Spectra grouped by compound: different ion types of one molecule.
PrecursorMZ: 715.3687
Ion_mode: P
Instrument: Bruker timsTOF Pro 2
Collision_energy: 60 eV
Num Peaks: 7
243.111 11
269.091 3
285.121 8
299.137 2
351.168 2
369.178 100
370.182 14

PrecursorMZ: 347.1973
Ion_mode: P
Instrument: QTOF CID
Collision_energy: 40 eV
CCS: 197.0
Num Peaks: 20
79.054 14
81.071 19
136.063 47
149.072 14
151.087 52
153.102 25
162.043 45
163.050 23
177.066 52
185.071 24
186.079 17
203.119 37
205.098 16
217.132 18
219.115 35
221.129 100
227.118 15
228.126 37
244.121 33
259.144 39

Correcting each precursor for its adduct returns 346.1897 from 715.3687 as [2M+Na]+; 346.1900 from 347.1973 as [M+H]+.
1. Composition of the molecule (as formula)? C19H26N2O4
2. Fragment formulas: from the [2M+Na]+ precursor, 369.178 C19H26N2NaO4+, 285.121 C14H18N2NaO3+, 243.111 C12H16N2NaO2+
3. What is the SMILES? CN1C(=O)C(C)(C)COc2ccc(NC(=O)CC3(O)CCCC3)cc21
